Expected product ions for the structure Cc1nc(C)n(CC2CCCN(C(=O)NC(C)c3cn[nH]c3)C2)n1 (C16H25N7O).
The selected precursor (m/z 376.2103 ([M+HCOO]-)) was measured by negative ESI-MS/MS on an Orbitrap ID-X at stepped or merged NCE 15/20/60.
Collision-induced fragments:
Big peaks (above 30% of base peak) | 44.998
Mid-size peaks (5-30%) | 330.204, 236.151, 93.045
Small peaks (below 5%) | 41.998
